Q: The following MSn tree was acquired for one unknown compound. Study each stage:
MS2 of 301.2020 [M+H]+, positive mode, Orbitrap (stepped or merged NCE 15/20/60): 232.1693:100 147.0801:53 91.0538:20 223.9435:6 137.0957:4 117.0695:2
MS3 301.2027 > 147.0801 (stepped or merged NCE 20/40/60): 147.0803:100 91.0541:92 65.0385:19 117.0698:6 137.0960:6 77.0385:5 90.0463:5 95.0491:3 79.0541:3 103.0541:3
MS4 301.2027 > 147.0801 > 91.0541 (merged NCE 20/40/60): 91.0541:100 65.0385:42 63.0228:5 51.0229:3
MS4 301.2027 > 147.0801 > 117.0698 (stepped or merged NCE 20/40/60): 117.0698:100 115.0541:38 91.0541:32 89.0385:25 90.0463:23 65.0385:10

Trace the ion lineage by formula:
C17H25N4O+ -(C7H14N4)-> C10H11O+ -(C3H4O)-> C7H7+
C17H25N4O+ -(C7H14N4)-> C10H11O+ -(CH2O)-> C9H9+
formula: C17H24N4O
smiles: CCCc1ccc(C(=O)NC(Cn2ccnn2)C(C)C)cc1
